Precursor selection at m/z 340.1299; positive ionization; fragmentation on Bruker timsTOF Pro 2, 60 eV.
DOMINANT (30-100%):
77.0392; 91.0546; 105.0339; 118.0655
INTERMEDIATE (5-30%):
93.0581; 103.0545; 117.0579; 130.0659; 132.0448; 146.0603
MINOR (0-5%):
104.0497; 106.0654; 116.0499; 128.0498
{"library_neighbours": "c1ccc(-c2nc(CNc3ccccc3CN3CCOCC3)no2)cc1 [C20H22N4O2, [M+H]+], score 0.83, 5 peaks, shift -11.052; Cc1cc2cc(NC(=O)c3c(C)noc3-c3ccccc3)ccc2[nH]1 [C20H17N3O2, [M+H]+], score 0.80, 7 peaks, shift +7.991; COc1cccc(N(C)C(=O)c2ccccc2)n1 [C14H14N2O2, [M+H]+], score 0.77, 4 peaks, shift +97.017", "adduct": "[M+H]+", "neutral_mass": "339.1219", "formula": "C18H17N3O4", "fragments": "118.0655 C8H8N+; 105.0339 C7H5O+; 91.0546 C7H7+", "groups": "ester, alcohol, aniline nitrogen, benzene ring", "smiles": "O=C(OCc1nnc(-c2ccccc2)o1)c1ccccc1NCCO"}
